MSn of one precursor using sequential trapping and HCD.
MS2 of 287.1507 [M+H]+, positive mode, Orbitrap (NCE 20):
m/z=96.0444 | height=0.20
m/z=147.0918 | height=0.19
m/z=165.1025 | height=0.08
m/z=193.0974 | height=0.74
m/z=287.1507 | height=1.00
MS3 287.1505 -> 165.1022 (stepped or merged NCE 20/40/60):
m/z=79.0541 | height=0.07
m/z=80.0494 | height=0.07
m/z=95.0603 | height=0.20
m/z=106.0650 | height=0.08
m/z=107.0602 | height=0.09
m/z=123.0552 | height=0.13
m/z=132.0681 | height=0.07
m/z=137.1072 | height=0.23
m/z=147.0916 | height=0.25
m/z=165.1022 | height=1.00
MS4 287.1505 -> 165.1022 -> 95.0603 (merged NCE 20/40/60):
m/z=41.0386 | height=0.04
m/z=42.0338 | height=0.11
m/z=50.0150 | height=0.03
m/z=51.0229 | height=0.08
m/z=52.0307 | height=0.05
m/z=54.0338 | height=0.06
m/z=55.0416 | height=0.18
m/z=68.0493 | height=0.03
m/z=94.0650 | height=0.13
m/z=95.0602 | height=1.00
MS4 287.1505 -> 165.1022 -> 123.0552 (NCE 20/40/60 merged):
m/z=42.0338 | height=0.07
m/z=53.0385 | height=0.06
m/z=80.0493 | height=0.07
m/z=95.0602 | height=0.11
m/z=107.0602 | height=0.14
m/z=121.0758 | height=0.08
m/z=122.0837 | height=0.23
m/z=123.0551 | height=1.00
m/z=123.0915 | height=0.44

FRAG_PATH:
C15H19N4O2+ -(C6H6N2O)-> C9H13N2O+ -(C4H6O)-> C5H7N2+
C15H19N4O2+ -(C6H6N2O)-> C9H13N2O+ -(C3H6)-> C6H7N2O+
1. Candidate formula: C15H18N4O2
2. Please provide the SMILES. Cn1cc(C(=O)Nc2ccncc2)c(C2CCOCC2)n1
3. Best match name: 1-methyl-3-(oxan-4-yl)-N-(pyridin-4-yl)-1H-pyrazole-4-carboxamide
